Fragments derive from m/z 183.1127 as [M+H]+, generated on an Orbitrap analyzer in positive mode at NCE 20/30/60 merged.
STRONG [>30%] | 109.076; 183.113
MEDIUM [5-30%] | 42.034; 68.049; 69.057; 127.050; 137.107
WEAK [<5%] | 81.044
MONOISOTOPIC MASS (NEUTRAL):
182.1055
Q: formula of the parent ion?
C9H15N2O2+
Assign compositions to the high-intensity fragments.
137.107 C8H13N2+, 109.076 C6H9N2+, 81.044 C4H5N2+
Which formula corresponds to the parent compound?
C9H14N2O2
Structure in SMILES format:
Cc1n[nH]c(C)c1CC(C)C(=O)O
Any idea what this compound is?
3-(3,5-dimethyl-1H-pyrazol-4-yl)-2-methylpropanoic acid
